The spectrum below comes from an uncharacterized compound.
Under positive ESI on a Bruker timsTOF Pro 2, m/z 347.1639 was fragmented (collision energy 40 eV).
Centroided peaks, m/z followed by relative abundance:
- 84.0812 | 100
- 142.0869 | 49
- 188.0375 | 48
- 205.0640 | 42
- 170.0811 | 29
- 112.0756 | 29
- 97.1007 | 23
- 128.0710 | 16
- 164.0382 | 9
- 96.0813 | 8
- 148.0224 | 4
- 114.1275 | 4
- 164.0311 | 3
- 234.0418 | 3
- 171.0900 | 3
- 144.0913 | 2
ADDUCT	[M+H]+
NEUTRAL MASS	346.1562
PRECURSOR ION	C15H27N2O5S+
FORMULA	C15H26N2O5S
RDBE	4
GROUPS	carboxylic acid, amide, sulfonamide, piperidine
SMILES	CC1CCC(NS(=O)(=O)CC(=O)N2CCCCC2C(=O)O)CC1
NAME	1-{2-[(4-methylcyclohexyl)sulfamoyl]acetyl}piperidine-2-carboxylic acid
